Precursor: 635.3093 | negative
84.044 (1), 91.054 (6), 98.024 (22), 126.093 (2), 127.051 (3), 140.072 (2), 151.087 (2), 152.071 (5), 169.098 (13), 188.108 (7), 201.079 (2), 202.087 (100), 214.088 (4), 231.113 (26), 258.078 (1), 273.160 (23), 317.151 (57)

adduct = [2M-H]-
neutral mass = 318.1580
formula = C17H22N2O4
fragments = 317.151 C17H21N2O4-; 273.160 C16H21N2O2-; 231.113 C13H15N2O2-; 202.087 C12H12NO2-; 188.108 C12H14NO-; 169.098 C8H13N2O2-; 98.024 C4H4NO2-; 91.054 C7H7-
smiles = CC(C)N1CC(C(=O)NCCc2cccc(C(=O)O)c2)CC1=O
instrument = Bruker timsTOF Pro 2
collision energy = 60 eV
ccs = 258.9
